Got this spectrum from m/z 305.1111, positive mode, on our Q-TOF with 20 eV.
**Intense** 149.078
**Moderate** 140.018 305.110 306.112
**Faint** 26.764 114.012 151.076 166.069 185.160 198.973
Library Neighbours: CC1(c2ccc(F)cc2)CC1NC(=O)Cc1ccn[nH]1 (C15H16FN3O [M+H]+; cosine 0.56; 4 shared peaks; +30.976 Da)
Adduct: [M+H]+
Candidate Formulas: C11H17F5N2S (+1.9 ppm), C16H17FN2OS (-2.4 ppm), C18H18ClFO (+2.6 ppm), C9H14F2N8S (+2.6 ppm), C11H20F3O4P (-4.3 ppm); 48 CHNOPSFCl formulas within 10 ppm
Formula: C16H17FN2OS
Precursor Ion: C16H18FN2OS+
Fragments: 149.078 C10H10F+, 140.018 C6H6NOS+
Rdbe: 9
Smiles: n1c(CC(=O)NC(c2ccc(F)cc2)C2CC2)csc1C
